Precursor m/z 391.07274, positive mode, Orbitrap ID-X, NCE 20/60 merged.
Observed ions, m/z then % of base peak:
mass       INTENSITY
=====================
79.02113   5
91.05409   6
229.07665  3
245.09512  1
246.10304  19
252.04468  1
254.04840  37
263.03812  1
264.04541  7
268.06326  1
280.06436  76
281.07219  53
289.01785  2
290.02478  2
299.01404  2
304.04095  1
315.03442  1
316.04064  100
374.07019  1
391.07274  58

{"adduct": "[M+H]+", "formula": "C18H16Cl2N4O2", "smiles": "Nc1ccc(-c2cc(Cl)c(Cl)c3[nH]c4c(c23)CN(C(=O)CO)CC4)cn1"}
